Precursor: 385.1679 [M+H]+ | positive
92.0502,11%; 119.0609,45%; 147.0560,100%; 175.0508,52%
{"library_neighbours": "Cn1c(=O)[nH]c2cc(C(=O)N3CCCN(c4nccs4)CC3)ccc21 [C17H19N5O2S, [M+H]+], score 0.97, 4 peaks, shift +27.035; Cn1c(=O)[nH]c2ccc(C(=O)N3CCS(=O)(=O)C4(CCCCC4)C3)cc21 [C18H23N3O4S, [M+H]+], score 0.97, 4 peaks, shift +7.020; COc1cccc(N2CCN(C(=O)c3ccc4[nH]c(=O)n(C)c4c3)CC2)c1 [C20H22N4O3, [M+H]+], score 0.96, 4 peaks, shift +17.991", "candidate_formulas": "C20H21FN4O3 (+2.2 ppm), C10H22F2N10O2S (-2.5 ppm), C10H19F3N10O3 (+3.3 ppm), C18H18F2N8 (-4.2 ppm), C15H24N6O4S (+6.9 ppm); 96 CHNOPSFCl formulas within 10 ppm", "formula": "C20H21FN4O3", "fragments": "119.0609 C7H7N2+", "smiles": "COc1cc(N2CCN(C(=O)c3ccc4c(c3)[nH]c(=O)n4C)CC2)ccc1F", "instrument": "Bruker timsTOF Pro 2", "collision_energy": "60 eV", "ccs": "200.1"}
